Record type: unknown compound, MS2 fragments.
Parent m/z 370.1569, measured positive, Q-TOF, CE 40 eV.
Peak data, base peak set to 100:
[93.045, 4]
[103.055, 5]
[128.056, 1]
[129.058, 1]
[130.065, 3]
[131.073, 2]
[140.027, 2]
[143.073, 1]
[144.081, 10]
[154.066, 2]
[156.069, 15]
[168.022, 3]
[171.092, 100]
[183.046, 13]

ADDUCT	[M+H]+
FORMULA	C20H20FN3O3
GROUPS	amide, methoxy, benzene ring, pyrazole, aryl fluoride
SMILES	COc1ccc(F)c(C(=O)NC(C)c2ccccc2-n2cccn2)c1OC
